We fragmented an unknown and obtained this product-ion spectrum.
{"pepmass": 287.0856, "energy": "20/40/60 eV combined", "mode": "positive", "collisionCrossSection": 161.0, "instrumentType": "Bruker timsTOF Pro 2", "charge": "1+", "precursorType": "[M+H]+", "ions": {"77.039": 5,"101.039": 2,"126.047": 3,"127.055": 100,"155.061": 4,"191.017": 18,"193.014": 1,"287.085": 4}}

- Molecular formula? C15H14N2O2S
- State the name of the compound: 3,5-dimethyl-1-(naphthalene-2-sulfonyl)-1H-pyrazole
- Give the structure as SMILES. Cc1cc(C)n(S(=O)(=O)c2ccc3ccccc3c2)n1
